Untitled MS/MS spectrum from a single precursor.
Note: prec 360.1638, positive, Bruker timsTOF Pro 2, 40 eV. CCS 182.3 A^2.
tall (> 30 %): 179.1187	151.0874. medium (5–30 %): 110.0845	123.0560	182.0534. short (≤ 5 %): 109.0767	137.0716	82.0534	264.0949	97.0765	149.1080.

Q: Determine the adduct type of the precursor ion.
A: [M+H]+
Q: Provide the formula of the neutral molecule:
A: C18H19F2N5O
Q: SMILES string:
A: CCn1ccnc1C1OCCCC1Nc1ncnc2cc(F)c(F)cc12
Q: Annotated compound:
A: N-[(2S,3S)-2-(1-ethyl-1H-imidazol-2-yl)oxan-3-yl]-6,7-difluoroquinazolin-4-amine
